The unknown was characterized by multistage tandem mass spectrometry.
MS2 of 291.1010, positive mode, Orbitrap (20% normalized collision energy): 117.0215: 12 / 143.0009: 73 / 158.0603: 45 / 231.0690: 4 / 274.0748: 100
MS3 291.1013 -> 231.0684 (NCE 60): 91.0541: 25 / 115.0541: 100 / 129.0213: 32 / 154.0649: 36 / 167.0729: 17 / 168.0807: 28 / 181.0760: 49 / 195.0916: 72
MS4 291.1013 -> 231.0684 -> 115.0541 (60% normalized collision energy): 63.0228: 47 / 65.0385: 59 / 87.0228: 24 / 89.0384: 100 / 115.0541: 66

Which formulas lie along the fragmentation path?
C14H16ClN4O+ -(CH4N2O)-> C13H12ClN2+ -(C4H5ClN2)-> C9H7+
1. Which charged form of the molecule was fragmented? [M+H]+
2. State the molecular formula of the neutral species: C14H15ClN4O
3. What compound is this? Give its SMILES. Cn1ncc(Cl)c1C(=O)NC1Cc2ccccc2C1N
